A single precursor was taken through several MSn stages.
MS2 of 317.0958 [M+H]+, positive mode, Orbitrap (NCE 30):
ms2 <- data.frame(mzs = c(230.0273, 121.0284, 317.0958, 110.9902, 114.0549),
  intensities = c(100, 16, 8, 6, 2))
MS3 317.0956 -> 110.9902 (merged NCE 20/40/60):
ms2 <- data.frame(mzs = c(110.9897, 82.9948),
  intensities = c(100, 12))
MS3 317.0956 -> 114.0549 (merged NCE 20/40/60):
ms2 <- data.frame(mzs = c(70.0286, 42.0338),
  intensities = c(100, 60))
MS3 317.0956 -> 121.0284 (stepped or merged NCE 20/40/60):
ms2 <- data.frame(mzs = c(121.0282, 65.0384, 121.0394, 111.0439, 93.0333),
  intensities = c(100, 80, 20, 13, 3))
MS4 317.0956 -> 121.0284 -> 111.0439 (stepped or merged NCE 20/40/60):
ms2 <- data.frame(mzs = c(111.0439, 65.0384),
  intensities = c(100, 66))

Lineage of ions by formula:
C16H17N2O3S+ -(C11H14N2O2)-> C5H3OS+
C16H17N2O3S+ -(C11H9NOS)-> C5H8NO2+
{"formula": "C16H16N2O3S", "smiles": "O=C(Nc1ccc(C(=O)N2CCOCC2)cc1)c1cccs1", "name": "N-[4-(4-morpholinylcarbonyl)phenyl]-2-thiophenecarboxamide"}
